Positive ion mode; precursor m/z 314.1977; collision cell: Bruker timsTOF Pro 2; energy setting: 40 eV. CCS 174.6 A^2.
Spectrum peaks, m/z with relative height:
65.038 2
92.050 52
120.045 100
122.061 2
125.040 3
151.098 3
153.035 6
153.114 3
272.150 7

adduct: [M+H]+
neutral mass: 313.1903
precursor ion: C17H24N5O+
formula: C17H23N5O
rdbe: 9
smiles: Cc1ncccc1C(=O)N1CCCC(c2nncn2C(C)C)C1
